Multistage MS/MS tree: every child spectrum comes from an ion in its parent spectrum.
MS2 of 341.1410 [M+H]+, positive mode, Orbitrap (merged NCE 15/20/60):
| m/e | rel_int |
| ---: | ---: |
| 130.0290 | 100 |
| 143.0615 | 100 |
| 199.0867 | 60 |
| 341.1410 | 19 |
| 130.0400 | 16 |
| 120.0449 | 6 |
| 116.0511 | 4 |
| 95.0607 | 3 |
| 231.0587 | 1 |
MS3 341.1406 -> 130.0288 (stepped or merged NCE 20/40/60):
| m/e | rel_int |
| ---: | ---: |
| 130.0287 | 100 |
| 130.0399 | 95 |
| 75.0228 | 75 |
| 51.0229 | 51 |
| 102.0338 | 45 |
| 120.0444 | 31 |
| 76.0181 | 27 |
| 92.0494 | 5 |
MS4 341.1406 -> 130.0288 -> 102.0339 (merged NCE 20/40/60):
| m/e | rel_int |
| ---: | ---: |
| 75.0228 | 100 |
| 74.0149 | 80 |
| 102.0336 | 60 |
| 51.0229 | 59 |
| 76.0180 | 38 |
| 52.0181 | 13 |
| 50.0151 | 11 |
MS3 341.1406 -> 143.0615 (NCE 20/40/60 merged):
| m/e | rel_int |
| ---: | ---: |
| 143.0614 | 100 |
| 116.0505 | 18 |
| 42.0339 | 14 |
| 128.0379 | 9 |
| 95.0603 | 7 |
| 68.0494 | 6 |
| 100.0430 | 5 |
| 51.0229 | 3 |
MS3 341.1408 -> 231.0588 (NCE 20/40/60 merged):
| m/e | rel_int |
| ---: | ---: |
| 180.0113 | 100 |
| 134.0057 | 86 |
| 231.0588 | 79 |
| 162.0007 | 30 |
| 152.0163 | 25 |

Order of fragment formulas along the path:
C18H18FN4O2+ -(C10H14FN3O)-> C8H4NO+ -(CO)-> C7H4N+
C18H18FN4O2+ -(C12H10N2O)-> C6H8FN2O+
Q: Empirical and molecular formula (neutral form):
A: C18H17FN4O2
Q: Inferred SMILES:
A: CCc1ncnc(OC2CCN(C(=O)c3cccc(C#N)c3)C2)c1F
